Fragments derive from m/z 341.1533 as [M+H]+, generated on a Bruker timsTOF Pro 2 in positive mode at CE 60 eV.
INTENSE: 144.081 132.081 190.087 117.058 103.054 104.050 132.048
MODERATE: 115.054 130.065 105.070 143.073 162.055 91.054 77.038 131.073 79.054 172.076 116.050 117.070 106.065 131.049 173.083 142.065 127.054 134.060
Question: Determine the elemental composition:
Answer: C16H24N2O4S
Question: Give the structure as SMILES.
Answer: CC(C)OCC(=O)N1CCCc2ccc(S(=O)(=O)N(C)C)cc21
